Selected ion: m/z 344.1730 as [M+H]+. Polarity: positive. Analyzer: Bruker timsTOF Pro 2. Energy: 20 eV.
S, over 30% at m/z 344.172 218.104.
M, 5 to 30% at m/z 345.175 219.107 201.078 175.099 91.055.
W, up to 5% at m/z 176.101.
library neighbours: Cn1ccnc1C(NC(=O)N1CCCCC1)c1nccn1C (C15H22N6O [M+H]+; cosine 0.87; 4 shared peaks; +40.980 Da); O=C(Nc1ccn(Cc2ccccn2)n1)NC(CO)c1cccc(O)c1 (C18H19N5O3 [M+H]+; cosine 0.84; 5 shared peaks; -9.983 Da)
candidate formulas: C11H27Cl2N7O (+0.9 ppm), C15H18FN9 (-3.5 ppm), C16H29Cl2F2N (+3.5 ppm), C17H21N5O3 (+3.7 ppm), C13H27ClFN3O4 (-4.9 ppm); 41 CHNOPSFCl formulas within 10 ppm
formula: C17H21N5O3
fragments: 218.104 C10H12N5O+; 201.078 C10H9N4O+; 175.099 C9H11N4+; 91.055 C7H7+
smiles: O=C(Nc1ncn(Cc2ccccc2)n1)NC1CCC(C(=O)O)CC1
